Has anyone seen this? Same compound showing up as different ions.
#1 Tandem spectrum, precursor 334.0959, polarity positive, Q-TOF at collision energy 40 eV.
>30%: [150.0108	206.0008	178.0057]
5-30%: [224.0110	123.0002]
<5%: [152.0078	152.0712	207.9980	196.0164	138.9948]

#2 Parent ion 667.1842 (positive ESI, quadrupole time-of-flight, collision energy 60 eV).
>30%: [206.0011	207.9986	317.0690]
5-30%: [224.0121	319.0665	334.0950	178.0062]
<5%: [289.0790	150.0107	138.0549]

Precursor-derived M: 333.0886 from 334.0959 as [M+H]+; 333.0885 from 667.1842 as [2M+H]+.
Question: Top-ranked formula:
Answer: C16H16ClN3O3
Question: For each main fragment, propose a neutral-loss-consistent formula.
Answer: from the [M+H]+ precursor, 206.0008 C10H5ClNO2+; 178.0057 C9H5ClNO+; 150.0108 C8H5ClN+
Question: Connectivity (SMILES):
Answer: CC1CN(C(=O)c2coc(-c3ccccc3Cl)n2)CC1C(N)=O
